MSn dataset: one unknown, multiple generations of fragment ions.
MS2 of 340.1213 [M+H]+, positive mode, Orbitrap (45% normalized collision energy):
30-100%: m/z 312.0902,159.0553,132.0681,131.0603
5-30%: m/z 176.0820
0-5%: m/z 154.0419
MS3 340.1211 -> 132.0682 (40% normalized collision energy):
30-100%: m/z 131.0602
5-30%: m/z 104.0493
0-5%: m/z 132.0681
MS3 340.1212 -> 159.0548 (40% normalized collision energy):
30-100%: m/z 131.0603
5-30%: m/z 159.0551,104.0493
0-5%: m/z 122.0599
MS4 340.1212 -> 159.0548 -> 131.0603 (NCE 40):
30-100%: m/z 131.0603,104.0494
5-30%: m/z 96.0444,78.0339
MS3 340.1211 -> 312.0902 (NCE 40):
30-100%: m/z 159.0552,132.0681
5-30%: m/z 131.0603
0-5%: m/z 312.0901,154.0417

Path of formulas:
C19H19ClN3O+ -(C11H11ClNO)-> C8H8N2+
C19H19ClN3O+ -(C10H12ClN)-> C9H7N2O+ -(CO)-> C8H7N2+
C19H19ClN3O+ -(C2H4)-> C17H15ClN3O+
{"formula": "C19H18ClN3O", "name": "N-[1-(4-chlorophenyl)cyclobutyl]-2-{1H-pyrrolo[2,3-b]pyridin-3-yl}acetamide", "smiles": "O=C(Cc1c[nH]c2ncccc12)NC1(c2ccc(Cl)cc2)CCC1"}
